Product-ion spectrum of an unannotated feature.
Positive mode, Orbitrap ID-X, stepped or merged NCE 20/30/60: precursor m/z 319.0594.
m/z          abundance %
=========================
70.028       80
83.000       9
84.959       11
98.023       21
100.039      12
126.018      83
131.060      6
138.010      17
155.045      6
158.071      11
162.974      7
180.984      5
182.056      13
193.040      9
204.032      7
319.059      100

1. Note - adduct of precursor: [M+H]+
2. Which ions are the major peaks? 204.032 C10H7ClN3+, 158.071 C9H8N3+, 126.018 C5H4NO3+, 100.039 C4H6NO2+, 98.023 C4H4NO2+, 70.028 C3H4NO+
3. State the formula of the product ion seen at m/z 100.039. C4H6NO2+
4. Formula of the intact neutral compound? C14H11ClN4O3
5. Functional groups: amide, methoxy, benzene ring, pyrazole, aryl chloride
6. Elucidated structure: COc1cc(C(=O)Nc2cnn(-c3ccccc3Cl)c2)on1
